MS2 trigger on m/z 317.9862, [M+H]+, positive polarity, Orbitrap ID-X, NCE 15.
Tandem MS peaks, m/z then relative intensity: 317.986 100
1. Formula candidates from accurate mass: C11H9Cl2N3O2S (-1.0 ppm), C8H3F4NO8 (-1.8 ppm), C7H7ClF3N5S2 (+1.8 ppm), C6H12Cl2F2NO5P (-2.8 ppm), C12H4ClN5O2S (+4.7 ppm); 29 CHNOPSFCl formulas within 5 ppm
2. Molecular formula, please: C11H9Cl2N3O2S
